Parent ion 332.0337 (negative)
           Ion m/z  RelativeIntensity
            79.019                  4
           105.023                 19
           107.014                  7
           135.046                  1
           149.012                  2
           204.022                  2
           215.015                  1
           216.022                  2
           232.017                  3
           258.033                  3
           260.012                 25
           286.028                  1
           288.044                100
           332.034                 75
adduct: [M-H]-
neutral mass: 333.0404
formula: C16H12ClNO5
smiles: O=C(Nc1cc(Cl)ccc1C(=O)O)c1ccc2c(c1)OCCO2
name: 4-chloro-2-(2,3-dihydro-1,4-benzodioxine-6-amido)benzoic acid
instrument: Bruker timsTOF Pro 2
collision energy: stepped 20/40/60 eV
ccs: 177.5
